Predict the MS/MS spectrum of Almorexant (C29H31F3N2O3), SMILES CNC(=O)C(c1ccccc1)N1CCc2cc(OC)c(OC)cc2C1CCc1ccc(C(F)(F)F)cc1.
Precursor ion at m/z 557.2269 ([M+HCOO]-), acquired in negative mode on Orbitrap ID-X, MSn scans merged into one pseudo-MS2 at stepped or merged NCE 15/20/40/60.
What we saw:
44.998 [100];
91.055 [37] = C7H7-;
148.076 [36] = C9H10NO-;
511.220 [9] = C29H30F3N2O3-;
557.224 [6]
